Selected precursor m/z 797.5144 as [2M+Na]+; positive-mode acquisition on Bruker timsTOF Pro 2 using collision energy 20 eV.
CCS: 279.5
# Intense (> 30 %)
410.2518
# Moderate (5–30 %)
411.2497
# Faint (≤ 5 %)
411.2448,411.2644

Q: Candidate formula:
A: C21H33N5O2
Q: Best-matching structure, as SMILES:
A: Cc1n[nH]c(CC(=O)N2CCCC(C3CCN(C(=O)C4CCCCC4)C3)C2)n1
